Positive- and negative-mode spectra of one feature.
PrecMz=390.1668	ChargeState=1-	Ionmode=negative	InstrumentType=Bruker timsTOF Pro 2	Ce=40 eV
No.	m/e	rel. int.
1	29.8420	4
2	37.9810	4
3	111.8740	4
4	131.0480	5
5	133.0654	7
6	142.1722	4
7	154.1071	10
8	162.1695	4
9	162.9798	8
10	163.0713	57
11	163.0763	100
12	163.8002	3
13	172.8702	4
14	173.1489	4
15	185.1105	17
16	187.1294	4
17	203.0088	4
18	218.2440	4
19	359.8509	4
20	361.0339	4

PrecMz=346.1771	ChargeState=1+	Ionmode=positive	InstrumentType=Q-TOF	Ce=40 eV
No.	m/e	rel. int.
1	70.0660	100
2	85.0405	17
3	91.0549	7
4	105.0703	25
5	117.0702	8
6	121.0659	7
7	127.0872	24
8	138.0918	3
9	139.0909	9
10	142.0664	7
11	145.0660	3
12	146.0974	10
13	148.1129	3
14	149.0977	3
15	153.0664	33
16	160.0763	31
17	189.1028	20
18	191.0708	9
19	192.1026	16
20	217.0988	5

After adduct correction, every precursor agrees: 345.1686 from 390.1668 as [M+HCOO]-, 345.1698 from 346.1771 as [M+H]+.
Formula: C18H23N3O4
Fragments: from the [M+H]+ precursor, 160.0763 C10H10NO+; 153.0664 C7H9N2O2+; 127.0872 C6H11N2O+; 105.0703 C8H9+; 70.0660 C4H8N+
Smiles: COC(=O)C(C)(CNC(=O)N1CC(=O)N(C2CC2)C1)c1ccccc1
